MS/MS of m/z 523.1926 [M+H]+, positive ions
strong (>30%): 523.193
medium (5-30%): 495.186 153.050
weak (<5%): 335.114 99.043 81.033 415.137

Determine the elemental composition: C23H28F2N6O4S
Which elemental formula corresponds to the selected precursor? C23H29F2N6O4S+
Chemical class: Triazolopyrimidines
Assigned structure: CCCSc1nc(NC2CC2c2ccc(F)c(F)c2)c2nnn(C3CC(OCCO)C(O)C3O)c2n1
What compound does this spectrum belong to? Ticagrelor
MS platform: Orbitrap ID-X
Collision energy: NCE 20%
